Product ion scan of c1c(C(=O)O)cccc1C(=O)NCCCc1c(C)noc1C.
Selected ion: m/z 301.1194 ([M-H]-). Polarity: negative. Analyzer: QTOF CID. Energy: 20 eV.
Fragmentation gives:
83.051  36, 106.066  24, 120.045  150, 124.077  222, 146.061  49, 257.130  999, 301.120  788
